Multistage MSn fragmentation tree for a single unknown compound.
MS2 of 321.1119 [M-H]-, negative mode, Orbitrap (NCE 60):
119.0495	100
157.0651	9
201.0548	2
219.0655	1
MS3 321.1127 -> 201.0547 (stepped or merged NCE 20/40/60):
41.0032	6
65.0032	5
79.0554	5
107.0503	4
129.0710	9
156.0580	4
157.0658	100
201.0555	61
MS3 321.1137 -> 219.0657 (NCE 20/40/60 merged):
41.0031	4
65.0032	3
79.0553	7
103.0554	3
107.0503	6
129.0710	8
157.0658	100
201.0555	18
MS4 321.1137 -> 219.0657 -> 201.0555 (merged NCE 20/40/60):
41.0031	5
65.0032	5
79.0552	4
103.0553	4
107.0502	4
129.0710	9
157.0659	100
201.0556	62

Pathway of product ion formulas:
C20H17O4- -(C8H8O)-> C12H9O3-
{"formula": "C20H18O4", "class": "Linear 1,3-diarylpropanoids", "name": "Isobavachromene", "smiles": "CC1(C)C=Cc2c(ccc(C(=O)C=Cc3ccc(O)cc3)c2O)O1"}
